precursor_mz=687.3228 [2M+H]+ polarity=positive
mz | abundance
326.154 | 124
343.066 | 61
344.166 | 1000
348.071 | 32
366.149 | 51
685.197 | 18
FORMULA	C20H22FNO3
PRECURSOR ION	C40H45F2N2O6+
RDBE	10
INSTRUMENT	Bruker timsTOF Pro 2
COLLISION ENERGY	20 eV
CCS	236.7
